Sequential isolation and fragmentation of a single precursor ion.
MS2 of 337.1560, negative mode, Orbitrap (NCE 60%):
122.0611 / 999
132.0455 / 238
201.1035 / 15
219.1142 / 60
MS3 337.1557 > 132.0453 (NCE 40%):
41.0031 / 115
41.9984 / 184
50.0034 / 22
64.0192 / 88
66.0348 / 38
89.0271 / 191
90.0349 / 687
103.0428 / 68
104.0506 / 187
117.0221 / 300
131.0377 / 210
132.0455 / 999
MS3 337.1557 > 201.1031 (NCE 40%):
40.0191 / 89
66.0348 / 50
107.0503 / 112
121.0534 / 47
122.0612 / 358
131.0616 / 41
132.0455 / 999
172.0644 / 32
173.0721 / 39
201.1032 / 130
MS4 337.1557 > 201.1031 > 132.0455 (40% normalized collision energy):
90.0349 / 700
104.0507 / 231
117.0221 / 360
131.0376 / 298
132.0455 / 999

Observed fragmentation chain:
C20H21N2O3- -(C12H15NO2)-> C8H6NO-
C20H21N2O3- -(C8H8O2)-> C12H13N2O- -(C4H7N)-> C8H6NO-
1. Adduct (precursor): [M-H]-
2. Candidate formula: C20H22N2O3
3. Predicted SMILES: Cc1ccc(NC(=O)C2CCCN2C(=O)Cc2ccccc2)c(O)c1
